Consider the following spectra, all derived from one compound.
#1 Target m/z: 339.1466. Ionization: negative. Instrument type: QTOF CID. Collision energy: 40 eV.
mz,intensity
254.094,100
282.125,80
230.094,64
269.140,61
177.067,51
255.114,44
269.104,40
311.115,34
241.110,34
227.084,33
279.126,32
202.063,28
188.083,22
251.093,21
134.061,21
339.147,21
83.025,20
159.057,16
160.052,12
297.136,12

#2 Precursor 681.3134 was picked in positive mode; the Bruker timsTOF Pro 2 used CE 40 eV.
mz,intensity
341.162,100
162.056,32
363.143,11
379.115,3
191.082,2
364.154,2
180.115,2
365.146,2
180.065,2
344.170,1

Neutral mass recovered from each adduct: 340.1539 from 339.1466 as [M-H]-, 340.1531 from 681.3134 as [2M+H]+.
- Best-fit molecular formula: C18H20N4O3
- Interpreted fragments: from the [M-H]- precursor, 311.115 C16H15N4O3-; 269.140 C15H17N4O-; 269.104 C14H13N4O2-; 255.114 C15H15N2O2-; 177.067 C9H9N2O2-
- What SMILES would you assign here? Cc1nnc(C23CCC2CCN3C(=O)c2ccc(C3CC3)nc2O)o1
